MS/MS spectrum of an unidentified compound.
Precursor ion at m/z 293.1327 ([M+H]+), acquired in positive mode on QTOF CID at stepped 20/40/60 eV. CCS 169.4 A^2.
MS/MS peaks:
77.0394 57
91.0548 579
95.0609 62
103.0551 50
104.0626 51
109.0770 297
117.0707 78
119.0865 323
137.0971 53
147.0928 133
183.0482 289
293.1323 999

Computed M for [M+H]+: 293.1327 - 1.0073 = 292.1254
Taking C15H20N2O2S from the 29 candidates at 10 ppm (+3.0 ppm error, RDBE 7).
Fragment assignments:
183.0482 C9H11O2S+, loss of C6H10N2
119.0865 C9H11+, loss of C6H10N2O2S
117.0707 C9H9+, loss of C6H12N2O2S
109.0770 C6H9N2+, loss of C9H12O2S
104.0626 C8H8+, loss of C7H13N2O2S
103.0551 C8H7+, loss of C7H14N2O2S
95.0609 C5H7N2+, loss of C10H14O2S
91.0548 C7H7+, loss of C8H14N2O2S; benzyl/tropylium
77.0394 C6H5+, loss of C9H16N2O2S; phenyl
Substructures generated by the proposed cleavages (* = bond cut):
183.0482 *S(=O)(=O)c1ccc(C(C)C)cc1
119.0865 *c1ccc(C(C)C)cc1
117.0707 *c1ccc(C(C)C)cc1
109.0770 *n1cc(C)nc1CC
Identity: 2-ethyl-4-methyl-1-[4-(propan-2-yl)benzenesulfonyl]-1H-imidazole, C15H20N2O2S, structure CCc1nc(C)cn1S(=O)(=O)c1ccc(C(C)C)cc1.
Alternative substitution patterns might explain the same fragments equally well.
